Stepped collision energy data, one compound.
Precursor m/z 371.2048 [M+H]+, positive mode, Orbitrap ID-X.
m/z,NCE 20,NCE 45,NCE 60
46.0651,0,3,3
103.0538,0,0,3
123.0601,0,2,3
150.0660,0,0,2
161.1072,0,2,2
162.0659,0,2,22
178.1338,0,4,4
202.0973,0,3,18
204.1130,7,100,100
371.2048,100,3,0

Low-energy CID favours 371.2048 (C18H26F3N4O+), whereas high-energy CID favours 204.1130 (C11H14N3O+).
Question: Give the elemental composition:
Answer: C18H25F3N4O
Question: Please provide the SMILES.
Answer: c1c(CNC(=O)NC2CCC(C(F)(F)F)CC2)ccnc1N1CCCC1
